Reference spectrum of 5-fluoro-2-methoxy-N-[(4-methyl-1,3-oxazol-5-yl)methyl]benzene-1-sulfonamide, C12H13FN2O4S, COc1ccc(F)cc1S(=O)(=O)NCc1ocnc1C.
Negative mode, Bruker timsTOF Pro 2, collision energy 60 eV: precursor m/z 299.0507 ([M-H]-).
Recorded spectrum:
-----
134.0324, int 5
126.0123, int 49
125.0291, int 54
123.0247, int 8
111.0249, int 100
110.0185, int 5
109.0410, int 4
103.0176, int 5
98.0171, int 8
95.0299, int 89
91.0183, int 10
88.0190, int 6
82.0293, int 73
79.9817, int 4
77.9657, int 32
63.9614, int 12
-----
Ion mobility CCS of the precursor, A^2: 160.9
